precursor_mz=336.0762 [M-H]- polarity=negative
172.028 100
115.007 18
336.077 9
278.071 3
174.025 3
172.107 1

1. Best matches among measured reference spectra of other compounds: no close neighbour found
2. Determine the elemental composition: C15H16ClN3O4
3. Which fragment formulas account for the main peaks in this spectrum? 172.028 C6H7ClN3O-, 115.007 C4H4ClN2-
4. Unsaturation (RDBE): 9
5. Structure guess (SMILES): C(=O)(O)COc1ccc(CN(C)C(=O)c2c(Cl)cnn2C)cc1
6. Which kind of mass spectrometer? Bruker timsTOF Pro 2
7. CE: 20 eV
8. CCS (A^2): 179.2
